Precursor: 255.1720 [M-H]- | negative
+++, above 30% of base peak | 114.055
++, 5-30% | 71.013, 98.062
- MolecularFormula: C13H24N2O3
- Formula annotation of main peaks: 114.055 C5H8NO2-; 98.062 C5H8NO-; 71.013 C3H3O2-
- Can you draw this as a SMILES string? CCC1CCCCN1C(=O)CN(C)C(C)C(=O)O
- Which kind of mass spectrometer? Bruker timsTOF Pro 2
- Collision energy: 40 eV
- Collision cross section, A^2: 173.6
